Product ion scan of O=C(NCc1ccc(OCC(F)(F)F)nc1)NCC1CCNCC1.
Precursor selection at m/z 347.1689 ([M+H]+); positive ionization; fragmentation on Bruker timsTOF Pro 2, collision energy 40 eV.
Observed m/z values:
    [96.081 2.3]
    [98.097 60.6]
    [141.103 100.0]
    [190.048 25.7]
    [207.074 3.4]
Collision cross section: 171.4
